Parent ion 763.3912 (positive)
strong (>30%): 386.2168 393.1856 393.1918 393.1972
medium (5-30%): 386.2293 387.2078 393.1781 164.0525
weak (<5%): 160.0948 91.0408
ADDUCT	[2M+Na]+
FORMULA	C20H26N4O3
SMILES	COc1ccccc1N1CC(C(=O)NCCCn2nc(C)cc2C)CC1=O
INSTRUMENT	Bruker timsTOF Pro 2
COLLISION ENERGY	60 eV
CCS	271.0
